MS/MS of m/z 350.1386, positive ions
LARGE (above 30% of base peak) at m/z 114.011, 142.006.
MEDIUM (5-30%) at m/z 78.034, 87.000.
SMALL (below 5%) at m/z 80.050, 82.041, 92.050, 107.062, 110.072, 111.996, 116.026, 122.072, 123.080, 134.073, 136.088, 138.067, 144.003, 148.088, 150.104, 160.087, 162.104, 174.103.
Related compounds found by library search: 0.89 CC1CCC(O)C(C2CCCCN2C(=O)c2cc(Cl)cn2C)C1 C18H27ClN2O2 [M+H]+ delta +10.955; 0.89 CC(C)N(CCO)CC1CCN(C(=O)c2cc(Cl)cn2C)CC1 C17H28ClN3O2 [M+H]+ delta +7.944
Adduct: [M+H]+
Which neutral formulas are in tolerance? C16H20ClN5O2 (+2.2 ppm), C19H24FNS2 (-6.0 ppm), C19H18F3NO2 (+6.8 ppm); 71 CHNOPSFCl formulas within 10 ppm
Formula: C16H20ClN5O2
Fragmentation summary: 142.006 C6H5ClNO+; 114.011 C5H5ClN+; 78.034 C5H4N+
How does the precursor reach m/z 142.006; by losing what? C10H16N4O
What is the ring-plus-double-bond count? 9
What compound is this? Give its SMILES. Cn1cc(Cl)cc1C(=O)NCC1CCC(c2nc(C3CC3)n[nH]2)O1
MS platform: Bruker timsTOF Pro 2
Which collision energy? 60 eV
Collision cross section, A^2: 183.5
